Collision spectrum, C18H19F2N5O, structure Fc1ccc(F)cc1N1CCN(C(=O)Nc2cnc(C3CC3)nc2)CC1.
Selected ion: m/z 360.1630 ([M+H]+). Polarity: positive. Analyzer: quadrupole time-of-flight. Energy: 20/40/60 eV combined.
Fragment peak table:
Low (0-5%): 360.164 [C18H20F2N5O+]; 156.063 [C8H8F2N+]; 107.061; 106.041. Mid (5-30%): 199.105 [C10H13F2N2+]; 134.036 [C6H4N3O+]. High (30-100%): 162.068 [C8H8N3O+].
Ion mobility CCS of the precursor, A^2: 194.8
